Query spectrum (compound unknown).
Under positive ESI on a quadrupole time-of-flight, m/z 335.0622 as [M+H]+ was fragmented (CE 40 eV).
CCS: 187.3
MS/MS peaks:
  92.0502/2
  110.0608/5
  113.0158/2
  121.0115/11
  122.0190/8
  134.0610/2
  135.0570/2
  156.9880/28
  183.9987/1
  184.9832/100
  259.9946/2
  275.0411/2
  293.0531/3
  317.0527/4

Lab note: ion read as [M+H]+, so M = 335.0622 - 1.0073 = 334.0549 Da.
108 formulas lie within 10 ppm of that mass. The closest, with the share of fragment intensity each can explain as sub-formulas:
C11H12F2N4O4S +0.6 ppm, 100%
C16H15ClN2O2S +1.9 ppm, 99%
C15H15N2O3PS +2.5 ppm, 100%
Equally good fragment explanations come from C16H15ClN2O2S and C11H12F2N4O4S. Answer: C16H15ClN2O2S, with +1.9 ppm error and RDBE 10.
Product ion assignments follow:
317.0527 C16H14ClN2OS+, loss of water (H2O)
293.0531 C14H14ClN2OS+, loss of ketene (C2H2O)
184.9832 C8H6ClOS+, loss of C8H10N2O
156.9880 C7H6ClS+, loss of C9H10N2O2
122.0190 C7H6S+, loss of C9H10ClN2O2
121.0115 C7H5S+, loss of C9H11ClN2O2
Assign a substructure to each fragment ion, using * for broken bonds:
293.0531 *Nc1cccc(NC(=O)c2cc(SC)ccc2Cl)c1
184.9832 *C(=O)c1cc(SC)ccc1Cl
156.9880 *c1cc(SC)ccc1Cl
122.0190 *c1ccc(SC)cc1*
The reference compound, c1cc(SC)cc(C(=O)Nc2cccc(NC(C)=O)c2)c1Cl, has the formula C16H15ClN2O2S.
